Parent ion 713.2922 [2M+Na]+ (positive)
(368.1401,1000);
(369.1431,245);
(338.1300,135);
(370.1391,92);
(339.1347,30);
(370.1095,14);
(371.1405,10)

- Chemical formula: C18H23N3O2S
- Annotated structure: C1CC(n2cc(C)cn2)CN(C(=O)CC2OCCc3ccsc32)C1
- Assigned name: 1-[3-(4-methyl-1H-pyrazol-1-yl)piperidin-1-yl]-2-{4H,5H,7H-thieno[2,3-c]pyran-7-yl}ethan-1-one
- MS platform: Bruker timsTOF Pro 2
- Which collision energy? 40 eV
- Collision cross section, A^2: 256.5
